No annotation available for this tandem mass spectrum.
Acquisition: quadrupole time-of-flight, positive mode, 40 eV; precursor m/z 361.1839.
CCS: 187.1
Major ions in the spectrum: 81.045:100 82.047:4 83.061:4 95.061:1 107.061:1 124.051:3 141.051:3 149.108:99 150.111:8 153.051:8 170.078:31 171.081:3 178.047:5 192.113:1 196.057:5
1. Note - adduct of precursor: [M+H]+
2. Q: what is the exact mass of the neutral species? 360.1762
3. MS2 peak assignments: 170.078 C9H10F2N+; 149.108 C9H13N2+; 81.045 C4H5N2+
4. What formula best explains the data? C19H22F2N4O
5. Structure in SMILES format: O=C(NCc1ccn(C2CCCC2)n1)N1CCc2c(F)cc(F)cc2C1
6. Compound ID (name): N-[(1-cyclopentyl-1H-pyrazol-3-yl)methyl]-5,7-difluoro-1,2,3,4-tetrahydroisoquinoline-2-carboxamide
